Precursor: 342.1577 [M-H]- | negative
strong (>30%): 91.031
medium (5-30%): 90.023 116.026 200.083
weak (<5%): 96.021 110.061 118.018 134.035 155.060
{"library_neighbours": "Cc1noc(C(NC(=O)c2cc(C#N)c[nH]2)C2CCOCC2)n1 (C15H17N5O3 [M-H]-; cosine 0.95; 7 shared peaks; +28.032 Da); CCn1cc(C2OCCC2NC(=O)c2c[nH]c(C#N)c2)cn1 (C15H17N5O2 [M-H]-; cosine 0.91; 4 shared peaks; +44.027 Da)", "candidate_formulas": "C17H21N5O3 (+1.6 ppm), C15H26N3O4P (-3.3 ppm), C11H22N9O2P (+4.6 ppm), C12H30ClN5S2 (+5.4 ppm), C16H25NO7 (+5.5 ppm); 42 CHNOPSFCl formulas within 10 ppm", "formula": "C17H21N5O3", "precursor_ion": "C17H20N5O3-", "fragments": "116.026 C6H2N3-, 91.031 C5H3N2-, 90.023 C5H2N2-", "smiles": "[nH]1cc(C#N)cc1C(=O)NC(c1nc(C(C)C)no1)C1CCOCC1", "instrument": "Bruker timsTOF Pro 2", "collision_energy": "60 eV", "ccs": "193.2"}
